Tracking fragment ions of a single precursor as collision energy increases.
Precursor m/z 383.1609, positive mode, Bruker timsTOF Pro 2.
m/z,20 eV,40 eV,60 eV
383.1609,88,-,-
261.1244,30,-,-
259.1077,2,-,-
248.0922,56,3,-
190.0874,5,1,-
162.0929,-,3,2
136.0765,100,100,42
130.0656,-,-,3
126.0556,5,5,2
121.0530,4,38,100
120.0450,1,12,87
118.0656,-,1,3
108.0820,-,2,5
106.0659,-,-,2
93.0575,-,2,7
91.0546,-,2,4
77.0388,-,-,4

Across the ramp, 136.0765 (C8H10NO+) is the base peak at the low end and 121.0530 (C7H7NO+) at the high end.
1. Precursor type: [M+H]+
2. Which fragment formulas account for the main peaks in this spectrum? 261.1244 C14H17N2O3+, 248.0922 C13H14NO4+, 136.0765 C8H10NO+, 121.0530 C7H7NO+, 120.0450 C7H6NO+
3. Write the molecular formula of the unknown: C21H22N2O5
4. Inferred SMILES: COc1ccccc1N1CC(C(=O)N2CCOc3cc(O)ccc3C2)CC1=O
